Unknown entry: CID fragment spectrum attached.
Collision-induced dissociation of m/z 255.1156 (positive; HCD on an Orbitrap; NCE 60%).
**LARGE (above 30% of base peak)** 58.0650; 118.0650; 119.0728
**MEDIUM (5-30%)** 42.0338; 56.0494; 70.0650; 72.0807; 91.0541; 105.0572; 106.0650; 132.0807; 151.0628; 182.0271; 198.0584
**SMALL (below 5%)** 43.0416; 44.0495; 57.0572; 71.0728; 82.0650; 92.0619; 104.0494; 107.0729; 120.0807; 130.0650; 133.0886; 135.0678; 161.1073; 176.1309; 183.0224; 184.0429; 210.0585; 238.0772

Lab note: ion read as [M+H]+, so M = 255.1156 - 1.0073 = 254.1083 Da.
Mass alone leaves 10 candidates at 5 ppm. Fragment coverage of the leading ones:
C7H19ClN6S +1.1 ppm, 35%
C12H18N2O2S -2.3 ppm, 100%
C10H12F2N6 -3.3 ppm, 95%
Anyone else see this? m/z 176.1309 fits C11H16N2+ from C12H18N2O2S but nothing from C10H12F2N6.
C12H18N2O2S is favoured by the fragmentation data (-2.3 ppm; RDBE 5).
Annotated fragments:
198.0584 C9H12NO2S+, loss of C3H7N
182.0271 C8H8NO2S+, loss of C4H11N
132.0807 C9H10N+, loss of C3H9NO2S
119.0728 C8H9N+, loss of C4H10NO2S
118.0650 C8H8N+, loss of C4H11NO2S
105.0572 C7H7N+, loss of C5H12NO2S
70.0650 C4H8N+, loss of C8H11NO2S
58.0650 C3H8N+, loss of C9H11NO2S
42.0338 C2H4N+, loss of C10H15NO2S
Spectrum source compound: CN1CCN(c2ccc(S(C)(=O)=O)cc2)CC1, C12H18N2O2S.
